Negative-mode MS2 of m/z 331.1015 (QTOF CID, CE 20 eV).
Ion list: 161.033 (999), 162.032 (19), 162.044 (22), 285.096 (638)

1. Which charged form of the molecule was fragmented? [M+HCOO]-
2. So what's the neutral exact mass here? 286.1041
3. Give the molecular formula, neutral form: C12H13F3N4O
4. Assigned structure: CC(C)(C#N)CNC(=O)Nc1cc(C(F)(F)F)ccn1
